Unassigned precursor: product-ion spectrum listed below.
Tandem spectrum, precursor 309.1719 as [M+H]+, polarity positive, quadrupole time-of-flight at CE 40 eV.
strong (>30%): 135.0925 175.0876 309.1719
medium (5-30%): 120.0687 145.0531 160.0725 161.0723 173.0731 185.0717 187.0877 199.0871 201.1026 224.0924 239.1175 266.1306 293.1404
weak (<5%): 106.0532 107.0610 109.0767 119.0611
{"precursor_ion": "C18H21N4O+", "fragments": "187.0877 C11H11N2O+, 175.0876 C10H11N2O+, 135.0925 C8H11N2+", "formula": "C18H20N4O", "smiles": "COc1ccc2nccc(N3CCC(c4ncc[nH]4)CC3)c2c1"}
